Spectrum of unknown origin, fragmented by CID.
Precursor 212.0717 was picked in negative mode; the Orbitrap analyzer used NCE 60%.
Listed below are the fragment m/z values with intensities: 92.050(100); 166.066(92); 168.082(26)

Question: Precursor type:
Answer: [M-H]-
Question: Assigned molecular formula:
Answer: C13H11NO2
Question: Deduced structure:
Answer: c1(Nc2ccccc2C(=O)O)ccccc1
Question: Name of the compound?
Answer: N-phenylanthranilic acid
